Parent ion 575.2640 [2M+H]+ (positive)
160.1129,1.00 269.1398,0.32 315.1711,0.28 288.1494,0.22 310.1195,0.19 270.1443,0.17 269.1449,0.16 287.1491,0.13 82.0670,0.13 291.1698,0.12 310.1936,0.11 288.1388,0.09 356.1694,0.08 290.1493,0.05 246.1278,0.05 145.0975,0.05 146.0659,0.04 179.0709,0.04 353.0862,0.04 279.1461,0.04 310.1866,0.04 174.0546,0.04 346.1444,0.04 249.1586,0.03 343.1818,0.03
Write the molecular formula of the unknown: C15H17N3O3
Exercise: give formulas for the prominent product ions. 174.0546 C10H8NO2+, 82.0670 C5H8N+
What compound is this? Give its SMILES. CCN1CN(C(=O)CN2Cc3ccccc3C2=O)CC1=O
MS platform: Bruker timsTOF Pro 2
Energy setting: 20/40/60 eV combined
CCS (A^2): 239.0
